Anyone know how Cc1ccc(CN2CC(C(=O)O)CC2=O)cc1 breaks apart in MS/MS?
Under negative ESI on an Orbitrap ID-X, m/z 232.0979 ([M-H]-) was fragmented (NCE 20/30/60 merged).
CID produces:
116.0501 [30]
118.0657 [110]
188.1073 [216]
202.0866 [40]
232.0970 [999]
